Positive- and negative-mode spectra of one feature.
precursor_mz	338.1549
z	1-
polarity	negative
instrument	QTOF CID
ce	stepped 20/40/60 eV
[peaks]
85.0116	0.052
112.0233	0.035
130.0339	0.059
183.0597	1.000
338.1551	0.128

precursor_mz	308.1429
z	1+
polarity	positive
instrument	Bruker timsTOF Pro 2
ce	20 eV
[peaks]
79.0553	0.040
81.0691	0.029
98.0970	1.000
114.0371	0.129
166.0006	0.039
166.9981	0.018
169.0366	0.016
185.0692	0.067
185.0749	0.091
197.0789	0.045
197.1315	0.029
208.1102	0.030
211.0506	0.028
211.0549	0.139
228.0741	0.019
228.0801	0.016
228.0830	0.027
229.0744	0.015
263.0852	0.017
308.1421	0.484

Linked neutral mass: 339.1622 from 338.1549 as [M-H]-; 339.1618 from 308.1429 as [M+H-CH3OH]+
MolecularFormula: C16H25N3O3S
Fragment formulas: from the [M+H-CH3OH]+ precursor, 211.0549 C9H11N2O2S+; 185.0749 C8H13N2OS+; 114.0371 C5H8NS+; 98.0970 C6H12N+; 79.0553 C6H7+
Annotation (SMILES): CCNC(=O)c1cc(NC(=O)NCC2(CCOC)CC2)c(C)s1
